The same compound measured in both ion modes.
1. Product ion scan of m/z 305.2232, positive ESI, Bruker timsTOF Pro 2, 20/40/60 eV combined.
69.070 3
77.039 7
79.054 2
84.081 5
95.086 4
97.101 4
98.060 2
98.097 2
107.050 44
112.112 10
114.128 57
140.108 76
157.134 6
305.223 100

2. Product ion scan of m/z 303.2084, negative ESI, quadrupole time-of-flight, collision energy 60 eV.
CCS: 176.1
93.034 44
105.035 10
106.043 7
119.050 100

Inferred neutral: 304.2159 from 305.2232 as [M+H]+; 304.2157 from 303.2084 as [M-H]-
Identify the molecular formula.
C18H28N2O2
Annotate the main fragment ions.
from the [M+H]+ precursor, 140.108 C8H14NO+, 114.128 C7H16N+, 112.112 C7H14N+, 107.050 C7H7O+, 77.039 C6H5+
SMILES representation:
CC(CCc1ccc(O)cc1)NC(=O)N1CCCCCCC1
